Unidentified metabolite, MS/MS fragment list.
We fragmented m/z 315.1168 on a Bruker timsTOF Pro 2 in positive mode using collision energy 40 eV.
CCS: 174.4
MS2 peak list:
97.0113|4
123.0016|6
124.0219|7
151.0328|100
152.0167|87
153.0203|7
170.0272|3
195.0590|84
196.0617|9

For [M+H]+ the neutral molecule weighs 315.1168 - 1.0073 = 314.1095.
53 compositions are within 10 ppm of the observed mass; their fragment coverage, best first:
C14H19FN2O3S -1.6 ppm, 95%
C17H18N2O2S +2.0 ppm, 95%
C10H15FN8OS +6.9 ppm, 94%
Equal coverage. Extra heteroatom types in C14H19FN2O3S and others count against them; C17H18N2O2S stands (+2.0 ppm, RDBE 10).
Identify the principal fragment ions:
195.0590 C9H11N2OS+, loss of C8H8O
152.0167 C7H6NOS+, loss of C10H13NO
151.0328 C7H7N2S+, loss of C10H12O2
124.0219 C6H6NS+, loss of C11H13NO2
123.0016 C5H3N2S+, loss of C12H16O2
Possible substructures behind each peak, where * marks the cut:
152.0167 *C(=O)c1csc(C2CC2)n1
124.0219 *c1csc(C2CC2)n1
This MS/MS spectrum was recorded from Cc1ccc2c(c1)CN(C(=O)c1csc(C3CC3)n1)CCO2, which has the formula C17H18N2O2S.
